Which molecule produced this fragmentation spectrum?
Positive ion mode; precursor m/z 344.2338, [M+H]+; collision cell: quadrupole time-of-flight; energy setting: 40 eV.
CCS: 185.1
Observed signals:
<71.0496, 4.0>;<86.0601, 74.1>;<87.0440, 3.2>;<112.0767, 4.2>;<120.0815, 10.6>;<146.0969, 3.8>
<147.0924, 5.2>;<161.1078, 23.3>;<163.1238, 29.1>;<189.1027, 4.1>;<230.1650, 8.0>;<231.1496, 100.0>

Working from [M+H]+: M = 344.2338 - 1.0073 = 343.2265 Da.
Candidate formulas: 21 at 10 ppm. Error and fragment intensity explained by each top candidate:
C20H29N3O2 +1.6 ppm, 100%
C10H27F2N9O2 +2.8 ppm, 72%
C15H29F4N3O +5.4 ppm, 67%
C13H26FN9O +6.1 ppm, 98%
C16H25N9 +9.4 ppm, 96%
Most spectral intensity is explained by C20H29N3O2; it sits at +1.6 ppm with RDBE 8.
Here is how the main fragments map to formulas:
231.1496 C14H19N2O+, loss of C6H11NO
230.1650 C14H20N3+, loss of C6H10O2
163.1238 C10H15N2+, loss of C10H15NO2
161.1078 C10H13N2+, loss of C10H17NO2
147.0924 C9H11N2+, loss of C11H19NO2
120.0815 C8H10N+, loss of C12H20N2O2
86.0601 C4H8NO+, loss of C16H22N2O
Possible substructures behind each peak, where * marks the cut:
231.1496 *CCCC(=O)N1CCN(c2ccccc2)CC1
163.1238 *N1CCN(c2ccccc2)CC1
161.1078 *N1CCN(c2ccccc2)CC1
Answer: 2-cyclobutyl-N-[4-oxo-4-(4-phenylpiperazin-1-yl)butyl]acetamide; C20H29N3O2; O=C(CC1CCC1)NCCCC(=O)N1CCN(c2ccccc2)CC1
